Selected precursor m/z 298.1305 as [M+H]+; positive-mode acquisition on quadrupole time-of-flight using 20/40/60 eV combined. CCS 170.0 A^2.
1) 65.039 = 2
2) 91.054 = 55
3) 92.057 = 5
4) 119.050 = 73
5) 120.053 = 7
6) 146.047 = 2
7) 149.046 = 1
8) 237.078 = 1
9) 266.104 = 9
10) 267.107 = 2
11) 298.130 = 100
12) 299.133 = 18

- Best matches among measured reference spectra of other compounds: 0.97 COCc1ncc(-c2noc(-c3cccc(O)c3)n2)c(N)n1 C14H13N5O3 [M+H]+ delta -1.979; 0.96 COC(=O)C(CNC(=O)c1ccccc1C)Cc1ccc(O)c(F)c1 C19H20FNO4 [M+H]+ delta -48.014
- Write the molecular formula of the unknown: C15H15N5O2
- What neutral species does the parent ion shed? CH4O (methanol) to 266.104
- What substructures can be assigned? methoxy, benzene ring, pyrimidine
- Molecular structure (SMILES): O(C)Cc1ncc(-c2noc(-c3cccc(C)c3)n2)c(N)n1
